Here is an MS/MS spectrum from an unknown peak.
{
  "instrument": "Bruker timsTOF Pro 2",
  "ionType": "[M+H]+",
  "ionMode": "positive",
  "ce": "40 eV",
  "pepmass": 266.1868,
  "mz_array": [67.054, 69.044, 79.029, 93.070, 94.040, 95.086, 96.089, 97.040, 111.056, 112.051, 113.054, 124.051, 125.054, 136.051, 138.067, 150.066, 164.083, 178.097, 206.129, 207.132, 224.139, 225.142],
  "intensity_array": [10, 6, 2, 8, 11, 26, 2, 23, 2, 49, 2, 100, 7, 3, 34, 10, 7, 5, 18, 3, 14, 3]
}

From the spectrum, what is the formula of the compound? C14H23N3O2. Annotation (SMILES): CC(C)Oc1nccnc1N1CCCC(CO)CC1.
